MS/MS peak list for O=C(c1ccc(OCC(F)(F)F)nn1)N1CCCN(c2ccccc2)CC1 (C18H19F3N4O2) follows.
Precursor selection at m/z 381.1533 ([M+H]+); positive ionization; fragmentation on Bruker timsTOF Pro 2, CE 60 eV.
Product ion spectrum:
Major: 106.0660 177.0278 [C6H4F3N2O+] 205.0266 | Moderate: 77.0390 [C6H5+] 94.0166 [C4H2N2O+] 95.0243 [C4H3N2O+] 117.0580 132.0815 179.0439 [C6H6F3N2O+] 195.0387 204.0385 [C7H5F3N3O+] 248.0649 [C9H9F3N3O2+]
Ion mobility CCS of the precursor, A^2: 180.3
